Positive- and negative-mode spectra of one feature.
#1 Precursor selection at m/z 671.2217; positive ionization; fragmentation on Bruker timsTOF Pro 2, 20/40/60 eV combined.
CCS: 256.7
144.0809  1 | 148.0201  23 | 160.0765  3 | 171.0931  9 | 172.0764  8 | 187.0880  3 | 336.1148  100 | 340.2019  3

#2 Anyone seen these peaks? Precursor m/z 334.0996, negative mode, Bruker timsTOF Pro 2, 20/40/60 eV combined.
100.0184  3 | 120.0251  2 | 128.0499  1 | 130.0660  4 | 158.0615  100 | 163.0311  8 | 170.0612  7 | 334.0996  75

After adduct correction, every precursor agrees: 335.1072 from 671.2217 as [2M+H]+, 335.1069 from 334.0996 as [M-H]-.
{"formula": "C19H14FN3O2", "fragments": "from the [M-H]- precursor, 170.0612 C11H8NO-; 163.0311 C8H4FN2O-; 158.0615 C10H8NO-; 130.0660 C9H8N-", "smiles": "N#Cc1cc(C(=O)N2CCC3(C2)C(=O)Nc2ccccc23)ccc1F"}
